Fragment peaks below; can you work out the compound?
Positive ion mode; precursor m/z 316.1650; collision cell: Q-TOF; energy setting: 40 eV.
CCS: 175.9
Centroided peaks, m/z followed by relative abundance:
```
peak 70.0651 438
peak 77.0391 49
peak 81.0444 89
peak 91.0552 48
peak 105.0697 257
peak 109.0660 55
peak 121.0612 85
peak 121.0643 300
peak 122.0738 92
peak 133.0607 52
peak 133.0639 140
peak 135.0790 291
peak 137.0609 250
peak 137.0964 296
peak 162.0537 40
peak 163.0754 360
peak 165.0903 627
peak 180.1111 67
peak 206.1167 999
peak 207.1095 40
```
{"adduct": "[M+H]+", "neutral_mass": "315.1583", "fragments": "206.1167 C12H16NO2+; 165.0903 C10H13O2+; 163.0754 C10H11O2+; 121.0643 C8H9O+; 70.0651 C4H8N+", "formula": "C17H21N3O3", "rdbe": "9", "smiles": "COc1ccc2c(c1)OCCN(C(C)c1nc(C3CC3)no1)C2"}
